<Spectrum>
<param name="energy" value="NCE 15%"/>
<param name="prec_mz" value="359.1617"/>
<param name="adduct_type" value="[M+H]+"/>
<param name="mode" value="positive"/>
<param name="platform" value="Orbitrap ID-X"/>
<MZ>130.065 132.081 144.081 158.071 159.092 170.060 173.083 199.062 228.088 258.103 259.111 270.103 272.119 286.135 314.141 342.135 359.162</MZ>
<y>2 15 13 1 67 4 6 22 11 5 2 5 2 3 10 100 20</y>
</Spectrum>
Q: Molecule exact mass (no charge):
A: 358.1542
Q: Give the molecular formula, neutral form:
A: C20H18N6O
Q: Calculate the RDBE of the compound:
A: 15
Q: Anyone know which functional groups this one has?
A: amide, primary amine, benzene ring, indole
Q: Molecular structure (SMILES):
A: NC(Cc1c[nH]c2ccccc12)C(=O)NN=Cc1ccc2nccnc2c1
Q: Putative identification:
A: Rhosin
